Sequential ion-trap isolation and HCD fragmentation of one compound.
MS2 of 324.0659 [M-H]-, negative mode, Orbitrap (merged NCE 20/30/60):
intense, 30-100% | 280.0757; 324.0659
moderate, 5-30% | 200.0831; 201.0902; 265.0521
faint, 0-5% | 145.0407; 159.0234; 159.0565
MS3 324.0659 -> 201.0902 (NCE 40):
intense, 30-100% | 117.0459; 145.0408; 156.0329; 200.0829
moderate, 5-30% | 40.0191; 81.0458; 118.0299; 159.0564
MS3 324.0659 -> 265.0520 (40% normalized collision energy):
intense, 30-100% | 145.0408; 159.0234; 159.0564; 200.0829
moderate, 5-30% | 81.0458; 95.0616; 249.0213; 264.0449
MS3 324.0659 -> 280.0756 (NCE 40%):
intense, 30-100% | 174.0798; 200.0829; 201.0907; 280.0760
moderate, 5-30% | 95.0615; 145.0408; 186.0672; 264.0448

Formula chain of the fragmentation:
C13H14N3O5S- -(C2H3O2)-> C11H11N3O3S-
C13H14N3O5S- -(CO2)-> C12H14N3O3S-
What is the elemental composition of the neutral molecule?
C13H15N3O5S
2D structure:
COc1ccc(C(=O)O)c(NS(=O)(=O)c2cn(C)nc2C)c1
